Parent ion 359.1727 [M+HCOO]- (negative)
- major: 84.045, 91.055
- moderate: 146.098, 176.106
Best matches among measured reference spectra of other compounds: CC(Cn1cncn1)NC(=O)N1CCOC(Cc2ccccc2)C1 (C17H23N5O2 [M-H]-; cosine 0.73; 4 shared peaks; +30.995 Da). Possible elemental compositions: C17H22N4O2 (+0.7 ppm), C10H22N10S (-1.5 ppm), C10H19FN10O (+5.6 ppm), C17H27FO2S (+9.3 ppm), C9H23FN6O5 (+9.9 ppm); 29 CHNOPSFCl formulas within 10 ppm. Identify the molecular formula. C17H22N4O2. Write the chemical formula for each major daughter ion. 146.098 C10H12N-, 91.055 C7H7-, 84.045 C4H6NO-. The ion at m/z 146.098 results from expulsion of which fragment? C8H11N3O4. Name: 2-benzyl-N-[2-(1H-imidazol-1-yl)ethyl]morpholine-4-carboxamide. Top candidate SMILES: O=C(NCCn1ccnc1)N1CCOC(Cc2ccccc2)C1. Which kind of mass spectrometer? Bruker timsTOF Pro 2. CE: 40 eV. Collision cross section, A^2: 190.0.
